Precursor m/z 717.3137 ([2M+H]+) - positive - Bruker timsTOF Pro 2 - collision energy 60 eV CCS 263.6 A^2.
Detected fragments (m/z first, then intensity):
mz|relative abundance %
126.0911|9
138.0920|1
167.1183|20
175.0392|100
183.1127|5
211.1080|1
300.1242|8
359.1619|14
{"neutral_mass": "358.1529", "formula": "C19H22N2O5", "smiles": "c1c(OC)ccc2occ(C(=O)N3CC4COCCC4(C(=O)NC)C3)c12"}
